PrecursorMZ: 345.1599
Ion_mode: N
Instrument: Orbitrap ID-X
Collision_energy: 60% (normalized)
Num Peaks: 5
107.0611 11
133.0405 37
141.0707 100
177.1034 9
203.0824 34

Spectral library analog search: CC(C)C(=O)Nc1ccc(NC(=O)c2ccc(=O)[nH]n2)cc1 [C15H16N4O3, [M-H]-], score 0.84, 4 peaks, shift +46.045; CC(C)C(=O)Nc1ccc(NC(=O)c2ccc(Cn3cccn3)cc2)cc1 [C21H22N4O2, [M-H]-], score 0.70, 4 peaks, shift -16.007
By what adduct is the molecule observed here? [M-H]-
Formulas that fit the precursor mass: C22H22N2O2 (-2.7 ppm), C14H29ClF2N2OS (+4.2 ppm), C20H21F3N2 (+4.3 ppm); 26 CHNOPSFCl formulas within 5 ppm
Predicted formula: C22H22N2O2
SMILES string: O=C(Cc1cccc2ccccc12)Nc1cccc(NC(=O)C(C)C)c1
